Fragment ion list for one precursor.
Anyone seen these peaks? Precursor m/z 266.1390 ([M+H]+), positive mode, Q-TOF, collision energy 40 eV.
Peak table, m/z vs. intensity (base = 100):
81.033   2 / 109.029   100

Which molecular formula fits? C14H19NO4
Structure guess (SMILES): Cc1ccoc1C(=O)N1CCCC(CCC(=O)O)C1
